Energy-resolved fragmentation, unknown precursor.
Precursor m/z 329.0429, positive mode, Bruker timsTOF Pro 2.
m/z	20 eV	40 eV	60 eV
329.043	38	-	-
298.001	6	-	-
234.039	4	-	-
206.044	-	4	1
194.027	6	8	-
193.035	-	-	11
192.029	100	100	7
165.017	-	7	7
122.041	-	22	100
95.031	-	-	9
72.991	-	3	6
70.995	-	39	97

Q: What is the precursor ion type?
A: [M+H]+
Q: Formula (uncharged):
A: C13H13FN2O3S2
Q: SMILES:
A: CNC(=O)CS(=O)(=O)Cc1csc(-c2ccc(F)cc2)n1
